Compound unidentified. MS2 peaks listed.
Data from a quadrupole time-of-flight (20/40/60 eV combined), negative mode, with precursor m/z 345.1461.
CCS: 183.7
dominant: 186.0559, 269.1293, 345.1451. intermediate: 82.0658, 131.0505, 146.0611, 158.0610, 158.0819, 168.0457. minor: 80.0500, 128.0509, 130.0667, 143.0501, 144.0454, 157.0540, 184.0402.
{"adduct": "[M-H]-", "neutral_mass": "346.1529", "fragments": "269.1293 C16H17N2O2-; 186.0559 C11H8NO2-; 168.0457 C11H6NO-; 158.0819 C7H12NO3-; 158.0610 C10H8NO-; 146.0611 C9H8NO-; 131.0505 C9H7O-; 82.0658 C5H8N-", "formula": "C18H22N2O5", "rdbe": "9", "groups": "carboxylic acid, amide, lactam, methoxy, benzene ring, pyrrolidine", "smiles": "COCC1(C(=O)O)CCCN1C(=O)CN1C(=O)CCc2ccccc21"}
